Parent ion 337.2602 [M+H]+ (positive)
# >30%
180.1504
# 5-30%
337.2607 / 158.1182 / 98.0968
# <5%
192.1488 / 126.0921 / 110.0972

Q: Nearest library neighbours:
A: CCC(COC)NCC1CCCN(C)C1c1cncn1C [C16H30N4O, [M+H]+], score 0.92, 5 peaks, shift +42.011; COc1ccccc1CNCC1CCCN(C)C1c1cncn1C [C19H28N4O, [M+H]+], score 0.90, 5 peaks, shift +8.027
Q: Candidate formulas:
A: C18H32N4O2 (+1.2 ppm), C15H33FN4O3 (-2.2 ppm), C17H36O6 (+5.2 ppm), C16H31F3N4 (+8.5 ppm); 13 CHNOPSFCl formulas within 10 ppm
Q: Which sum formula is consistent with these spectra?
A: C18H32N4O2
Q: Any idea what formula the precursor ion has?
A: C18H33N4O2+
Q: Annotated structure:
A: COC1(CNCC2CCCN(C)C2c2cncn2C)CCOCC1
Q: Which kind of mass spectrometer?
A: Bruker timsTOF Pro 2
Q: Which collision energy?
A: 20 eV
Q: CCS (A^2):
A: 179.0
